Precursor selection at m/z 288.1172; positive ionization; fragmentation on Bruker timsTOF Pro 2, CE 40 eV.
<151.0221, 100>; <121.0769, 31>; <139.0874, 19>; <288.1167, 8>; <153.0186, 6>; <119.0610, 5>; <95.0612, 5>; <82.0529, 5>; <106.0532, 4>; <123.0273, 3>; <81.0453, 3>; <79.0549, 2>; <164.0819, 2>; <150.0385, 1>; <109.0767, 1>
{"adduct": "[M+H]+", "formula": "C15H17N3OS", "fragments": "151.0221 C8H7OS+; 121.0769 C7H9N2+; 119.0610 C7H7N2+", "smiles": "C1Cc2nccn2CC1NC(=O)c1cc2c(s1)CCC2"}
